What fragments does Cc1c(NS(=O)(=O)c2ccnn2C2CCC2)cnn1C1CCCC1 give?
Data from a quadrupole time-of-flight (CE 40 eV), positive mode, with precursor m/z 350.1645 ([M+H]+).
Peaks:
69.070 4%
70.053 4%
81.046 4%
96.056 90%
97.064 100%
99.001 5%
110.072 7%
114.996 63%
117.012 8%
123.079 3%
123.092 7%
136.087 8%
150.103 3%
151.111 7%
160.018 11%
169.044 10%
187.054 17%
228.055 31%
254.072 4%
282.103 99%
